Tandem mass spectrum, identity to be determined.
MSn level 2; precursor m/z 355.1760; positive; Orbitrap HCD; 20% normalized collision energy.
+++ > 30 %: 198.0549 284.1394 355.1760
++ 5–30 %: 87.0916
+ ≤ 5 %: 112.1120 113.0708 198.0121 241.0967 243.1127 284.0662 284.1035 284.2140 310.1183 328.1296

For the [M+H]+ case the neutral comes to 355.1760 - 1.0073 = 354.1687 Da.
Formula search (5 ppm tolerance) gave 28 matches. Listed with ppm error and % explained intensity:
C11H26N6O5S +0.5 ppm, 99%
C14H23ClN8O +1.1 ppm, 99%
C19H22N4O3 -1.3 ppm, 99%
Equal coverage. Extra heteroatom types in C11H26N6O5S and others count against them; C19H22N4O3 stands (-1.3 ppm, RDBE 11).
Annotated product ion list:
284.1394 C16H18N3O2+, loss of C3H5NO
198.0549 C12H8NO2+, loss of C7H15N3O
87.0916 C4H11N2+, loss of C15H12N2O3
Each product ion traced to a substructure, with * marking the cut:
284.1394 *N1CCN(C(=O)c2cnccc2Oc2ccccc2)CC1
198.0549 *C(=O)c1cnccc1Oc1ccccc1
87.0916 *N1CCN(*)CC1
Solution: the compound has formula C19H22N4O3 and SMILES CCNC(=O)N1CCN(C(=O)c2cnccc2Oc2ccccc2)CC1.
